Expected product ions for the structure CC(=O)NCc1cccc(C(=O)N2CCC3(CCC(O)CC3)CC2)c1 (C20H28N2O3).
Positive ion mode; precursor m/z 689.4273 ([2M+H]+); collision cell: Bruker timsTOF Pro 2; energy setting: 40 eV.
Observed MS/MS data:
ProductMz;Abundance;annotation
176.069;5.3;C10H10NO2+
286.179;2.1;C18H24NO2+
327.205;10.6;C20H27N2O2+
345.217;100.0;C20H29N2O3+
